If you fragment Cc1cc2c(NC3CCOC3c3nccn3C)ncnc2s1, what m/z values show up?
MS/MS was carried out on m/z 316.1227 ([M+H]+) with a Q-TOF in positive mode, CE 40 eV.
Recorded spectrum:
mz:83.061 int:199 [C4H7N2+], mz:95.061 int:93 [C5H7N2+], mz:109.040 int:415 [C5H5N2O+], mz:109.076 int:32 [C6H9N2+], mz:121.076 int:129 [C7H9N2+], mz:123.092 int:81 [C7H11N2+], mz:133.077 int:232 [C8H9N2+], mz:149.017 int:35 [C7H5N2S+], mz:151.087 int:999 [C8H11N2O+], mz:166.044 int:55 [C7H8N3S+], mz:202.043 int:45 [C10H8N3S+], mz:204.059 int:36 [C10H10N3S+], mz:216.060 int:188 [C11H10N3S+], mz:234.069 int:64 [C11H12N3OS+], mz:283.089 int:65 [C14H13N5S+], mz:298.112 int:71 [C15H16N5S+]
CCS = 172.7
